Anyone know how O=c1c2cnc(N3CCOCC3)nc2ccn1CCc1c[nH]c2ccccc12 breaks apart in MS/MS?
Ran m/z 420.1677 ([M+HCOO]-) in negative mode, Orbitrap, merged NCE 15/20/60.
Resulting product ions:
major [over 30%] at m/z 231.088,374.162.
moderate [5 to 30%] at m/z 44.998,201.078.
minor [up to 5%] at m/z 162.031,187.062,213.078.
